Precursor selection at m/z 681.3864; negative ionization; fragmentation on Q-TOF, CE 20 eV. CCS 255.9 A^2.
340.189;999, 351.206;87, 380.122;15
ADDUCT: [2M-H]-
NEUTRAL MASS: 341.1964
FORMULA: C17H23N7O
